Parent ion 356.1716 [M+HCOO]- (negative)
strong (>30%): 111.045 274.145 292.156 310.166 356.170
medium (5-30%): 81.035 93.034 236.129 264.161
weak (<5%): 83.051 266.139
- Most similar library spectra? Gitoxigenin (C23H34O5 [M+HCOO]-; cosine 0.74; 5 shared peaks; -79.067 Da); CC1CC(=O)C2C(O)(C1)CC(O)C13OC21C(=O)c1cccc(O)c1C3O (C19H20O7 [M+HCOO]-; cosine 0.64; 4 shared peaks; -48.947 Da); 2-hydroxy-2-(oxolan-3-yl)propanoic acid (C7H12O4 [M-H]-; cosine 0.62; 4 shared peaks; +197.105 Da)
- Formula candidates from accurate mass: C12H21F4N5 (+0.3 ppm), C16H25NO5 (+0.4 ppm), C13H26FNO6 (-3.3 ppm); 20 CHNOPSFCl formulas within 10 ppm
- Top-ranked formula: C16H25NO5
- What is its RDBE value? 5
- Predicted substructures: amide; alcohol
- Please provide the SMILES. O=C(NC1CCOC2(CCCC2)C1)C1=CC(O)C(O)C(O)C1
- Instrument: Bruker timsTOF Pro 2
- Collision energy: stepped 20/40/60 eV
- CCS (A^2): 188.0
